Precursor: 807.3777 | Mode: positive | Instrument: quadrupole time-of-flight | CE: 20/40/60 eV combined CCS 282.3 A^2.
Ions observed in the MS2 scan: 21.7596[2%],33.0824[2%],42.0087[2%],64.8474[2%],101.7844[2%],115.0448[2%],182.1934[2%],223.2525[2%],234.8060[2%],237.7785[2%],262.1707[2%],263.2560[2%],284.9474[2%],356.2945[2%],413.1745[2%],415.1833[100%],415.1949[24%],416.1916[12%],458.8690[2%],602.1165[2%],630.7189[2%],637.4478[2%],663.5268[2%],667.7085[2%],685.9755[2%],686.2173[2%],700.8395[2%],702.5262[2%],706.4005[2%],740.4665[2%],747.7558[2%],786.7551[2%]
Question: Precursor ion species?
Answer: [2M+Na]+
Question: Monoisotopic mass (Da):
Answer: 392.1961
Question: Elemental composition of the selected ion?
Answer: C42H48N12NaO4+
Question: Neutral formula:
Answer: C21H24N6O2
Question: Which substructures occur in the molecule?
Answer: amide; benzene ring; piperidine; imidazole; pyrimidine
Question: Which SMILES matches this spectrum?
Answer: CC(C(=O)N1CCC2(CCc3ccccc3O2)CC1)n1cnc2c(N)ncnc21
Question: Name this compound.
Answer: 2-(6-amino-9H-purin-9-yl)-1-{3,4-dihydrospiro[1-benzopyran-2,4'-piperidin]-1'-yl}propan-1-one
